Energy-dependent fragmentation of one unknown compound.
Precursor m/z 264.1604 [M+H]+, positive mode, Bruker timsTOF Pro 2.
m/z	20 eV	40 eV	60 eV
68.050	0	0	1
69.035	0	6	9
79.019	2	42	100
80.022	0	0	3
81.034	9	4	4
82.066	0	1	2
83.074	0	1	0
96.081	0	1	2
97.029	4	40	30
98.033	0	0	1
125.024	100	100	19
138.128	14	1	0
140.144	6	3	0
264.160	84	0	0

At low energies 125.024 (C6H5O3+) dominates the spectrum; 79.019 (C5H3O+) does so at high energies.
MolecularFormula: C15H21NO3
Tentative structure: CC=CCC1CCCN(Cc2ccc(C(=O)O)o2)C1
